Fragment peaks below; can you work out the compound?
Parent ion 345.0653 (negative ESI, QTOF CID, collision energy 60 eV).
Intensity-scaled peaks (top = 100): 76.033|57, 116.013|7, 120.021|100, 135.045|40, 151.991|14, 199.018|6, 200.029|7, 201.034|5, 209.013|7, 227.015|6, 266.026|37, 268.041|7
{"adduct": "[M-H]-", "formula": "C17H15ClN2O4", "smiles": "CNC(=O)c1cc(Cl)ccc1NC(=O)c1ccc(C(=O)OC)cc1"}
